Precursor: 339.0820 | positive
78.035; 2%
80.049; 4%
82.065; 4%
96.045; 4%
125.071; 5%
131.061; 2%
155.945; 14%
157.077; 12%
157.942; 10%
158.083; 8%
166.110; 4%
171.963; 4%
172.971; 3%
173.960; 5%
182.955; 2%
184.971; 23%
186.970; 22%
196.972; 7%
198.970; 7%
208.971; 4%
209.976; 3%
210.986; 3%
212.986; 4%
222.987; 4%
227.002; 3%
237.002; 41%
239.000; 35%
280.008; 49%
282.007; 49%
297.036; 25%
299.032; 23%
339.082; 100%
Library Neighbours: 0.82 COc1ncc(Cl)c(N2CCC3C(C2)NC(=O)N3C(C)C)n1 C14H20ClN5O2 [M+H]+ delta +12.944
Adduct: [M+H]+
Formula: C14H19BrN4O
Groups: urea; pyridine; piperidine; aryl bromide
Smiles: CC(C)N1C(=O)NC2CN(c3ncccc3Br)CCC21
Instrument: Bruker timsTOF Pro 2
Collision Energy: 20/40/60 eV combined
Ccs: 163.6
